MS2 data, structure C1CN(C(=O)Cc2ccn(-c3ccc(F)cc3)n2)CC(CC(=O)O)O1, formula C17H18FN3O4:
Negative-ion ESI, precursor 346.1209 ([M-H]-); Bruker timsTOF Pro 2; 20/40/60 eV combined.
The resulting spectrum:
81.045 2 [C4H5N2-]
126.035 4 [C9H4N-]
144.066 100 [C6H10NO3-]
172.043 2
175.068 42 [C10H8FN2-]
201.039 2
201.048 15 [C11H6FN2O-]
219.058 19
262.099 2 [C16H12N3O-]
302.132 9 [C16H17FN3O2-]
346.120 60 [C17H17FN3O4-]
CCS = 187.8
